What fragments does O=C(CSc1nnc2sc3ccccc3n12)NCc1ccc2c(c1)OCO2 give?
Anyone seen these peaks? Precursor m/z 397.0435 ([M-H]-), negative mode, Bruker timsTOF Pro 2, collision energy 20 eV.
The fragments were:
149.019:22
174.014:368 C8H4N3S-
205.985:518 C8H4N3S2-
222.023:375 C10H8NO3S-
261.999:913
397.045:999 C18H13N4O3S2-
